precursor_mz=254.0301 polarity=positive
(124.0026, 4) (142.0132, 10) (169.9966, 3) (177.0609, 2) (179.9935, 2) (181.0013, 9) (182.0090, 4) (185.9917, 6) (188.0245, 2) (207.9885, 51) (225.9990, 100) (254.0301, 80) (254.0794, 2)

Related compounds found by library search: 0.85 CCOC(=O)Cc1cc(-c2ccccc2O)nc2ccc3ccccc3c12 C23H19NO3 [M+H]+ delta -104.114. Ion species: [M+H]+. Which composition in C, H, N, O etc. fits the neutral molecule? C11H11NO2S2. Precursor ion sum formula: C11H12NO2S2+. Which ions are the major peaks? 225.9990 C9H8NO2S2+, 207.9885 C9H6NOS2+, 181.0013 C8H7NS2+. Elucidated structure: CCOC(=O)c1c(-c2cccs2)csc1N. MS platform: Orbitrap ID-X. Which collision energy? 20% (normalized).
